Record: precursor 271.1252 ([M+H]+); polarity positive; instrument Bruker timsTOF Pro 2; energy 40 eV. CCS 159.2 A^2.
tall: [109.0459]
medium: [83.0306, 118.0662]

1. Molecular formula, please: C16H15FN2O
2. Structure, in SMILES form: NC(=O)C1Cc2ccccc2N1Cc1ccc(F)cc1
